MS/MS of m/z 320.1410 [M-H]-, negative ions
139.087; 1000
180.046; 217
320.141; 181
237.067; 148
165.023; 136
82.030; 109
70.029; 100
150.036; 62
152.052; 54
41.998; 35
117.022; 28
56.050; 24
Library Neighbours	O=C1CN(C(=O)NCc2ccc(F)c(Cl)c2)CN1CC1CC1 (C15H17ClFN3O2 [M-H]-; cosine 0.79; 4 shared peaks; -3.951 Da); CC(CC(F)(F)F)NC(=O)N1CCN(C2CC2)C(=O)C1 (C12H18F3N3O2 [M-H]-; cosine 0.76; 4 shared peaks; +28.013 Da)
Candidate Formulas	C12H19N9S (-0.4 ppm), C11H21ClFN7O (+0.8 ppm), C16H20FN3O3 (-1.8 ppm), C9H17F2N9O2 (+3.0 ppm); 19 CHNOPSFCl formulas within 5 ppm
Formula	C16H20FN3O3
Fragments	165.023 C8H4FNO2-; 150.036 C8H5FNO-; 139.087 C7H11N2O-; 82.030 C4H4NO-; 70.029 C3H4NO-
Smiles	COc1cc(F)cc(CNC(=O)N2CCN(C3CC3)C(=O)C2)c1
Instrument	Orbitrap ID-X, MSn scans merged into one pseudo-MS2
Collision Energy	merged NCE 20/30/40/60
